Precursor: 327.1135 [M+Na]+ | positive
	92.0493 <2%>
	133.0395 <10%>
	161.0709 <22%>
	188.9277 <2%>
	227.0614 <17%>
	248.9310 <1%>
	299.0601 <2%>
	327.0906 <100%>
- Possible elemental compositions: C16H20N2O2S (-0.9 ppm), C8H22ClFN6OS (-1.8 ppm), C11H21ClN6S (+1.9 ppm); 23 CHNOPSFCl formulas within 5 ppm
- Formula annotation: C16H20N2O2S
- What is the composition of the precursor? C16H20N2NaO2S+
- Fragment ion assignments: 227.0614 C11H12N2NaS+
- Instrument: Orbitrap ID-X
- Collision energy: 20% (normalized)
